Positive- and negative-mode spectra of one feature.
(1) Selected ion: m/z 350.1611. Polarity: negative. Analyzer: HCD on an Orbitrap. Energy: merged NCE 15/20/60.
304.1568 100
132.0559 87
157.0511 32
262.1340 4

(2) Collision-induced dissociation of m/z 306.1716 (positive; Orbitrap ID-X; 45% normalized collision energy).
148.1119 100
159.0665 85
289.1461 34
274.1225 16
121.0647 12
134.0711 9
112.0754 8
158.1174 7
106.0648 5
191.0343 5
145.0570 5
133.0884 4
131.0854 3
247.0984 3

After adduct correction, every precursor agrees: 305.1629 from 350.1611 as [M+HCOO]-, 305.1643 from 306.1716 as [M+H]+.
FORMULA	C18H19N5
FRAGMENTS	from the [M+HCOO]- precursor, 262.1340 C17H16N3-; 157.0511 C8H5N4-; 132.0559 C7H6N3-
SMILES	CC(C)c1ccc(C2N=C(N)Nc3nc4ccccc4n32)cc1
